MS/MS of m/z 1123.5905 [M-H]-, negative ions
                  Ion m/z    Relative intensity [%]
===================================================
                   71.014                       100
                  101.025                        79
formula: C54H92O24
fragments: 101.025 C4H5O3-, 71.014 C3H3O2-
np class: Terpenoids / Triterpenoids / Cucurbitane triterpenoids
smiles: CC(CCC(OC1OC(COC2OC(CO)C(O)C(O)C2O)C(O)C(O)C1OC1OC(CO)C(O)C(O)C1O)C(C)(C)O)C1CCC2(C)C3CC=C4C(CCC(OC5OC(CO)C(O)C(O)C5O)C4(C)C)C3(C)C(O)CC12C
name: Siamenoside I
instrument: Orbitrap ID-X
collision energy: NCE 60
